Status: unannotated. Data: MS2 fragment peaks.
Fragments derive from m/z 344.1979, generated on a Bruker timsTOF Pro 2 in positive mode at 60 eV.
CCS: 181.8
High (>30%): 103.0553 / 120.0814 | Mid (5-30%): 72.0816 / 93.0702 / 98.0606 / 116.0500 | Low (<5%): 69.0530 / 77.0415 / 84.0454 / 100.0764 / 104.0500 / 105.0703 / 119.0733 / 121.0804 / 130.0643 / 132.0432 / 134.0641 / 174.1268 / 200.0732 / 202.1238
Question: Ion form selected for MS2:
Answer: [M+H]+
Question: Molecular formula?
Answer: C19H25N3O3
Question: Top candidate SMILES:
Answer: CN1CC(C(=O)NC(Cc2ccccc2)C(=O)N2CCCC2)CC1=O
